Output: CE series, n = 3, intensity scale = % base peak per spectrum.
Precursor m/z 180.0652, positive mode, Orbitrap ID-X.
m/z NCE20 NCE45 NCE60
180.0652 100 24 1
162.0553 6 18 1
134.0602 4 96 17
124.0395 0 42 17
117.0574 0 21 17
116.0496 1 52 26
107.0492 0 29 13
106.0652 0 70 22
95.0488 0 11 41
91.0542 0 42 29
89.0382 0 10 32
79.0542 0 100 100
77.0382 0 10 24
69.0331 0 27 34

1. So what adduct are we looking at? [M+H]+
2. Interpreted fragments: 162.0553 C9H8NO2+; 134.0602 C8H8NO+; 124.0395 C6H6NO2+; 117.0574 C8H7N+; 116.0496 C8H6N+; 106.0652 C7H8N+
3. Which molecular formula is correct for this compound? C9H9NO3
4. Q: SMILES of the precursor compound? O=C(O)c1cc(C2CC2)[nH]c(=O)c1
5. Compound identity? 6-cyclopropyl-2-oxo-1,2-dihydropyridine-4-carboxylic acid
